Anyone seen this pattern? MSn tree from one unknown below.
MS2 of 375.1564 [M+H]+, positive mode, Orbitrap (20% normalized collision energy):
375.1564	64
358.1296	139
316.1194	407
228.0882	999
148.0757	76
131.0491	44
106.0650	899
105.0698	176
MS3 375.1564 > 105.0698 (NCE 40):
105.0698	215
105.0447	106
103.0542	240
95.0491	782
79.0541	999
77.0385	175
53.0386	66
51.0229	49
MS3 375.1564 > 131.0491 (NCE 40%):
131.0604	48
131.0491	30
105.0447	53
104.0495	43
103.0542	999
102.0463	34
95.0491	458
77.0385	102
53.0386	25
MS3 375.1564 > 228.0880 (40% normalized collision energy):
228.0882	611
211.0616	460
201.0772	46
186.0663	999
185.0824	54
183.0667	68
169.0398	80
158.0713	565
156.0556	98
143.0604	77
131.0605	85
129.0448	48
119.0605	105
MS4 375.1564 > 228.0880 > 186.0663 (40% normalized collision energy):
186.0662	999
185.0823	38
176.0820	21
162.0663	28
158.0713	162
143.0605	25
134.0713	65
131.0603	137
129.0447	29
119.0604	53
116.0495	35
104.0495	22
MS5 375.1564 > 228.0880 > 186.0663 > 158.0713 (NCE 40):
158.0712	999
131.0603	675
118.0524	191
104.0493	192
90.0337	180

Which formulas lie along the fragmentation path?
C20H19N6O2+ -(C12H10N6O2)-> C8H9+
C20H19N6O2+ -(C11H12N6O)-> C9H7O+
C20H19N6O2+ -(C9H9NO)-> C11H10N5O+ -(CH2N2)-> C10H8N3O+ -(CO)-> C9H8N3+
FORMULA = C20H18N6O2
SMILES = NC(=O)CC(Nc1nc2c(cnn2-c2ccccc2)c(=O)[nH]1)c1ccccc1
